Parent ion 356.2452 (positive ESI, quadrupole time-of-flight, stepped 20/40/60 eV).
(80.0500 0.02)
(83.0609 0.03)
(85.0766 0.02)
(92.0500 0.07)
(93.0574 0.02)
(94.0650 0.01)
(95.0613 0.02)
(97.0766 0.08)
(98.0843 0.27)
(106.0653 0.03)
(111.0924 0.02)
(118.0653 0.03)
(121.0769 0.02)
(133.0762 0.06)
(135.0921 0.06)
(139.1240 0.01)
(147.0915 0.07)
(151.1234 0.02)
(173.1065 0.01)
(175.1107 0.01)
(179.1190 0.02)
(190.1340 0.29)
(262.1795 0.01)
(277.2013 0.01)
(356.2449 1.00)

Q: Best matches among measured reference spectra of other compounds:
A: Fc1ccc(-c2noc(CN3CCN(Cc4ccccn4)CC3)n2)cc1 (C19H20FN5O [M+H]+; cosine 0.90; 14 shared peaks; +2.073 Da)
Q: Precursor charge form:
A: [M+H]+
Q: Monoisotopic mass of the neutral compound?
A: 355.2372
Q: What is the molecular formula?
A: C20H29N5O
Q: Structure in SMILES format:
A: C1CCOC(c2ccnn2C)C1CN1CCN(Cc2ccccn2)CC1
